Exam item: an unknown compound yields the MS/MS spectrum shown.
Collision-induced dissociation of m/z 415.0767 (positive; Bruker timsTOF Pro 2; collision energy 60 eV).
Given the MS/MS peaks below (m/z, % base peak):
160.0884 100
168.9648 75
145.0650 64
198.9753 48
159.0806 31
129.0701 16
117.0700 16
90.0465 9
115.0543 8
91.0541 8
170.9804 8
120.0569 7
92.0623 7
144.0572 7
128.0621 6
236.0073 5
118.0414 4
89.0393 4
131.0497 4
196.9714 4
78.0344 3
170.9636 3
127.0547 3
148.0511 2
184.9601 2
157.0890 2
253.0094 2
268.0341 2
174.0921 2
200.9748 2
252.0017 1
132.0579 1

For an [M+H]+ ion, the uncharged species has mass 415.0767 - 1.0073 = 414.0694 Da.
Elemental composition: C19H19BrN4O2, +0.7 ppm, RDBE 12.
Fragment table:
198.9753 C8H8BrO+, loss of C11H12N4O
168.9648 C7H6Br+, loss of C12H14N4O2
159.0806 C11H11O+, loss of C8H9BrN4O
145.0650 C10H9O+, loss of C9H11BrN4O
129.0701 C10H9+, loss of C9H11BrN4O2
117.0700 C9H9+, loss of C10H11BrN4O2
115.0543 C9H7+, loss of C10H13BrN4O2
91.0541 C7H7+, loss of C12H13BrN4O2; benzyl/tropylium
90.0465 C7H6+, loss of C12H14BrN4O2
Matched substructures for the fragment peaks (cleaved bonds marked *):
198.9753 *C(*)c1cc(Br)ccc1OC
Assigned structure COc1ccc(Br)cc1C1CCCN1Cc1nc(-c2ccccn2)no1; molecular formula C19H19BrN4O2.
